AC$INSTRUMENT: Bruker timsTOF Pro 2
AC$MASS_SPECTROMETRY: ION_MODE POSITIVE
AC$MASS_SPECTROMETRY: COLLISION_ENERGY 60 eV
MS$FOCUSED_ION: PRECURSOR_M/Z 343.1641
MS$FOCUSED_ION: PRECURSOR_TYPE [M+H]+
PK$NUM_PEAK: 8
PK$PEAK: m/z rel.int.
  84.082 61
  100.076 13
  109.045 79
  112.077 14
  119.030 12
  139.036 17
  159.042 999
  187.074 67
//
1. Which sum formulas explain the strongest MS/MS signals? 187.074 C10H10F3+; 84.082 C5H10N+
2. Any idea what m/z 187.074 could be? C10H10F3+
3. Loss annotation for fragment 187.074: C7H12N2O2
4. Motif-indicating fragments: 84.082 = tetrahydropyridinium (piperidine type)
5. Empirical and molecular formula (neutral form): C17H21F3N2O2
6. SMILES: c1(C(C)(C)C(=O)N2CCCC(C(N)=O)C2)cccc(C(F)(F)F)c1
